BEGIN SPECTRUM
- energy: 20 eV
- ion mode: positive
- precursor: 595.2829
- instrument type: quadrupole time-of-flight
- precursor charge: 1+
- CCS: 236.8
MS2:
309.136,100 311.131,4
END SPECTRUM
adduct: [2M+Na]+
neutral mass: 286.1463
formula: C12H22N4O2S
fragments: 309.136 C12H22N4NaO2S+
